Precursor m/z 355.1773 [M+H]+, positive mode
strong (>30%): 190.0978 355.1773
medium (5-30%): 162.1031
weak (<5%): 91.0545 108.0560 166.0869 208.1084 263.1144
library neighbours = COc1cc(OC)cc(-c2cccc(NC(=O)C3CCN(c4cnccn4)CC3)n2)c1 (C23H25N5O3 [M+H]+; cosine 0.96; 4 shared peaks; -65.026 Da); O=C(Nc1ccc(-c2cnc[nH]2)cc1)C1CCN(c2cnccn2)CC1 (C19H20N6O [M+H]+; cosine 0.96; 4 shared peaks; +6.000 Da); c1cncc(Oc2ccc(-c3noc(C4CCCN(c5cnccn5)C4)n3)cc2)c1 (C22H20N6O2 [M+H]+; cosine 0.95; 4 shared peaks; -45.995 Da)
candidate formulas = C19H22N4O3 (+2.4 ppm), C14H20F2N8O (-7.9 ppm), C19H27FO3S (+10.0 ppm); 52 CHNOPSFCl formulas within 10 ppm
formula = C19H22N4O3
precursor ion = C19H23N4O3+
diagnostic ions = 91.0545 = benzyl/tropylium
smiles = O=C(O)CN(Cc1ccccc1)C(=O)C1CCN(c2cnccn2)CC1
instrument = Bruker timsTOF Pro 2
collision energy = 20 eV
ccs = 183.8
